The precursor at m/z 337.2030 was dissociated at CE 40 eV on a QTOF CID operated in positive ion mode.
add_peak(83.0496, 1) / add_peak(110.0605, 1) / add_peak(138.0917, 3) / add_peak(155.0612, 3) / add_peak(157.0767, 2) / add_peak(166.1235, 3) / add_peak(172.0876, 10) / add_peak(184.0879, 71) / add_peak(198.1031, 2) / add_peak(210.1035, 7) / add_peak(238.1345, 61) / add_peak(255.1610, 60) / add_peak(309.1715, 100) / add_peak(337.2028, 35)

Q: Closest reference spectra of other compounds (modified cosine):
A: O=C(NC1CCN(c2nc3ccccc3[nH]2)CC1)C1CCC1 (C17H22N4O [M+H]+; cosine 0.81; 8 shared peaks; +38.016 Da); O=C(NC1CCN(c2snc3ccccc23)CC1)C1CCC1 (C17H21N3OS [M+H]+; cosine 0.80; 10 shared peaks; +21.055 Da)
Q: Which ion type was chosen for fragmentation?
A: [M+H]+
Q: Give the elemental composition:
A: C20H24N4O
Q: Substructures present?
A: amide, benzene ring, piperidine, pyrimidine
Q: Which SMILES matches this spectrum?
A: C1CCC1C(=O)NC1CCN(c2ccnc(-c3ccccc3)n2)CC1
